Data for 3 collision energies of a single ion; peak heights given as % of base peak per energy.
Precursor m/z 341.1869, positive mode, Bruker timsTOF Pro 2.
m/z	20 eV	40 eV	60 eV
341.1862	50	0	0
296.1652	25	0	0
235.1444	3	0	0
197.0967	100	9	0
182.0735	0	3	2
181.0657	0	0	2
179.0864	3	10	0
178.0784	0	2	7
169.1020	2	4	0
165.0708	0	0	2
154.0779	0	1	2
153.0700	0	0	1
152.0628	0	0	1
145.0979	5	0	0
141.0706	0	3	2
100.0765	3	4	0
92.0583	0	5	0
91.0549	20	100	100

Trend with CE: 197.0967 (C14H13O+) dominant early, 91.0549 (C7H7+) dominant late.
1. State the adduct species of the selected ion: [M+H]+
2. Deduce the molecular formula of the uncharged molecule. C20H24N2O3
3. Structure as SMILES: COC1CC(C(N)=O)N(Cc2ccccc2OCc2ccccc2)C1
